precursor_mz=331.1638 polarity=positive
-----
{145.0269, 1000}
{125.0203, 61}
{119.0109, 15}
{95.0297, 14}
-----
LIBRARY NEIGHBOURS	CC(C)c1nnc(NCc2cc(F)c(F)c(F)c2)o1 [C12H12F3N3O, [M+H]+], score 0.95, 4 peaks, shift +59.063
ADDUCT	[M+H]+
FORMULA	C16H21F3N2O2
FRAGMENTS	145.0269 C7H4F3+; 125.0203 C7H3F2+
SMILES	C1CCOC1CNC(=O)C(C)N(C)Cc1cc(F)c(F)c(F)c1
INSTRUMENT	Bruker timsTOF Pro 2
COLLISION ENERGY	60 eV
CCS	178.3
